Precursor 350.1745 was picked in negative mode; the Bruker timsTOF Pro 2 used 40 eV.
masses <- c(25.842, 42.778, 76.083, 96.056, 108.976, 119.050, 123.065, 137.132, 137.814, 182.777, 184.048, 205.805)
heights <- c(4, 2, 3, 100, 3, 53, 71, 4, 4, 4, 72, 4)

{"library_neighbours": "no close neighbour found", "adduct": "[M-H]-", "formula": "C18H21N7O", "fragments": "96.056 C4H6N3-", "smiles": "Cc1nnc2n1CC(C(=O)Nc1cnn(C)c1-c1ccccc1)N(C)C2"}
